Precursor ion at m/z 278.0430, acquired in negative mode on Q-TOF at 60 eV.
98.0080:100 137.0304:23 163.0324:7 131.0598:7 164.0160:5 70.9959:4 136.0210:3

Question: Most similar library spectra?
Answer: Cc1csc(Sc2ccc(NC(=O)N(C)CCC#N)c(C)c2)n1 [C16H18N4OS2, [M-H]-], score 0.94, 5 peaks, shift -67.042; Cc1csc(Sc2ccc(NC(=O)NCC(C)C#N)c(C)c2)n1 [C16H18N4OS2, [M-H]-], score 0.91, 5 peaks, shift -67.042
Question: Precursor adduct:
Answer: [M-H]-
Question: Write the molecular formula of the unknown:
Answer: C12H13N3OS2
Question: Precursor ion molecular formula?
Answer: C12H12N3OS2-
Question: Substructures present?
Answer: urea, benzene ring, thiazole
Question: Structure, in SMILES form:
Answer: Cc1csc(Sc2ccc(NC(N)=O)c(C)c2)n1
